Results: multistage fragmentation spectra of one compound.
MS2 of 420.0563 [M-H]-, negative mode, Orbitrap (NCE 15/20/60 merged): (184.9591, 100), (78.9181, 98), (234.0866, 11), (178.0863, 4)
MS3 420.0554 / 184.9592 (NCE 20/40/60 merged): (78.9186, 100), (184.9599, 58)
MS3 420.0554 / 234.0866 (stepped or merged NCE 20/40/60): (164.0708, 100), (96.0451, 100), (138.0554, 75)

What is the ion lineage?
C18H19BrN3O4-, minus C7H7BrO gives C11H12N3O3-
1. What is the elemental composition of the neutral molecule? C18H20BrN3O4
2. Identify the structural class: Benzenoids > Phenol ethers
3. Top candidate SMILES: o1cccc1CNC(=O)CC(C)=NNC(=O)COc1ccc(C)cc1Br
